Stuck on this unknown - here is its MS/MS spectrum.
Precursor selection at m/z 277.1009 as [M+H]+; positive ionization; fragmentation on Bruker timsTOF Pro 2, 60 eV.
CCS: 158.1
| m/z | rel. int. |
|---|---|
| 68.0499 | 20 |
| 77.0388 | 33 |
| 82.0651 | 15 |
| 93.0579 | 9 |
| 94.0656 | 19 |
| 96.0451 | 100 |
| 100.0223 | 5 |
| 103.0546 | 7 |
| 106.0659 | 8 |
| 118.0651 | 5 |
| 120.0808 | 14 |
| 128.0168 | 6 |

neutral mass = 276.0932
precursor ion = C14H17N2O2S+
fragments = 120.0808 C8H10N+; 96.0451 C5H6NO+; 94.0656 C6H8N+; 77.0388 C6H5+; 68.0499 C4H6N+
formula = C14H16N2O2S
smiles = Cc1cc(CSC(C)C(=O)Nc2ccccc2)on1
